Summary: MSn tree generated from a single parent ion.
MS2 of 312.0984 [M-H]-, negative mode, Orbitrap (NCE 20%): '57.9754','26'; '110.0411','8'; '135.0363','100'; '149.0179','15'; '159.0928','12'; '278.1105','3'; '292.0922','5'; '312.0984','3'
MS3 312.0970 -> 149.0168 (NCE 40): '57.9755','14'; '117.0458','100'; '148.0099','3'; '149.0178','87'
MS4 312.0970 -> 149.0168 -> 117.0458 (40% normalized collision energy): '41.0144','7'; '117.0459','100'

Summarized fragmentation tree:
C17H15FN3S- -(C10H10FN)-> C7H5N2S- -(S)-> C7H5N2-
Q: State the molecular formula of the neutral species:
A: C17H16FN3S
Q: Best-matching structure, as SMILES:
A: Fc1ccccc1NC(=S)NCCc1c[nH]c2ccccc12
